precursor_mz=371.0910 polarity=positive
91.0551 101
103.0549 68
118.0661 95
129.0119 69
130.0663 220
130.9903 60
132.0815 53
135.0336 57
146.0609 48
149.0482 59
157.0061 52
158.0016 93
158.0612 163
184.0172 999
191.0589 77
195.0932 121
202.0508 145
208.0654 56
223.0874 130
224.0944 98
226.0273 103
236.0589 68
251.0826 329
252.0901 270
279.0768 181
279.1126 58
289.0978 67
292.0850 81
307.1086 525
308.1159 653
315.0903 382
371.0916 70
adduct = [M+H]+
formula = C18H15ClN4O3
groups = amide, benzene ring, aryl chloride
name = N-(7-chloro-2,3-dihydro-1,4-benzodioxin-6-yl)-1-(3-methylphenyl)-1H-1,2,3-triazole-4-carboxamide
smiles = Cc1cccc(-n2cc(C(=O)Nc3cc4c(cc3Cl)OCCO4)nn2)c1
instrument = Bruker timsTOF Pro 2
collision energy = stepped 20/40/60 eV
ccs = 185.6
